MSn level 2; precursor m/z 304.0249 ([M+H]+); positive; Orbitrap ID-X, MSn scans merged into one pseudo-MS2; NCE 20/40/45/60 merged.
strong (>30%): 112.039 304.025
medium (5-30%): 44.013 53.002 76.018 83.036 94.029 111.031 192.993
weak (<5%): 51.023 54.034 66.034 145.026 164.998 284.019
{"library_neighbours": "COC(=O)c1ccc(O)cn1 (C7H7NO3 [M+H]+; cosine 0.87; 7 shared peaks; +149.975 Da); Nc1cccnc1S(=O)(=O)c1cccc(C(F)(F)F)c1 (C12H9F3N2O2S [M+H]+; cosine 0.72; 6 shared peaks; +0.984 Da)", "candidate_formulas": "C18H9NS2 (-0.1 ppm), C12H8F3NO3S (-0.2 ppm), C10H2F5N5O (-1.1 ppm), C8H7F2N7S2 (+1.3 ppm); 30 CHNOPSFCl formulas within 5 ppm", "formula": "C12H8F3NO3S", "fragments": "192.993 C7H4F3OS+, 94.029 C5H4NO+, 76.018 C5H2N+, 66.034 C4H4N+", "smiles": "O=S(=O)(c1cccc(C(F)(F)F)c1)c1ccc(O)cn1", "name": "6-{[3-(trifluoromethyl)phenyl]sulfonyl}-3-pyridinol"}
